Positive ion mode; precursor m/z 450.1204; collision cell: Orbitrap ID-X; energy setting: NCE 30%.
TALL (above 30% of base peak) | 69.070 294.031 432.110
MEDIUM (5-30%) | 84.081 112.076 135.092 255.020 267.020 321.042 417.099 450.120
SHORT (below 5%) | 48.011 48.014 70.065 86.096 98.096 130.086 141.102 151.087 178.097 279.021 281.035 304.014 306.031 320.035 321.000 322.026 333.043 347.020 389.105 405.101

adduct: [M+H]+
formula: C19H21Cl2N7O2
neutral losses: H2O (water) to 432.110
smiles: O=C(CCCCCn1cc(Nc2ncc(Cl)c(Nc3ccc(Cl)cc3)n2)cn1)NO
name: JAK/HDAC-IN-1
